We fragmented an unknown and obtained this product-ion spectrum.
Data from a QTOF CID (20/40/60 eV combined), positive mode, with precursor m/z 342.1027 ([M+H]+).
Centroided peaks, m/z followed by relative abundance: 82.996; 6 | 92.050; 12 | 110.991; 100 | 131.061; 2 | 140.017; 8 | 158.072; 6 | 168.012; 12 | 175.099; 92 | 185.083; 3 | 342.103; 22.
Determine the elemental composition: C16H15N5O2S
Inferred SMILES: O=C(CNC(=O)c1ccsc1)Nc1cnn(Cc2ccccn2)c1
